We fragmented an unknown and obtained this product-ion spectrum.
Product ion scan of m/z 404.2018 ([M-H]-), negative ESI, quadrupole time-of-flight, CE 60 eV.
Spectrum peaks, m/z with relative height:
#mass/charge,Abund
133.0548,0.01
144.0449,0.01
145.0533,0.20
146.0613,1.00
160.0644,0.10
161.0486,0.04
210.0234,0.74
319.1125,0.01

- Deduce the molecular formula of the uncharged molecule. C21H31N3O3S
- Structure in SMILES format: O=C1CCc2cc(S(=O)(=O)NCC3(N4CCCCC4)CCCCC3)ccc2N1
- Can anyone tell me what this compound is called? 2-oxo-N-{[1-(piperidin-1-yl)cyclohexyl]methyl}-1,2,3,4-tetrahydroquinoline-6-sulfonamide
